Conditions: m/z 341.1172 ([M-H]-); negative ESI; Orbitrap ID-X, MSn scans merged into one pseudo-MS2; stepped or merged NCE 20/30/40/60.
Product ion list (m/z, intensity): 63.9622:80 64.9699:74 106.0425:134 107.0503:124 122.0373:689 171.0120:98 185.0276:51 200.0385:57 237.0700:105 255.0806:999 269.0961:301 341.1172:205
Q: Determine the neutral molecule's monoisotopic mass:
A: 342.1249
Q: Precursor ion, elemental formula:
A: C15H21N2O5S-
Q: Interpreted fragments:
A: 269.0961 C12H17N2O3S-; 255.0806 C11H15N2O3S-; 106.0425 C7H6O-
Q: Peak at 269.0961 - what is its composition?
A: C12H17N2O3S-
Q: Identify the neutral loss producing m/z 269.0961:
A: C3H4O2
Q: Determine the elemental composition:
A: C15H22N2O5S
Q: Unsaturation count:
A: 6
Q: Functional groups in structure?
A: carboxylic acid, methoxy, tertiary amine, sulfonamide, benzene ring, piperazine
Q: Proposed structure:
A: COc1ccc(C)cc1S(=O)(=O)N1CCN(CCC(=O)O)CC1
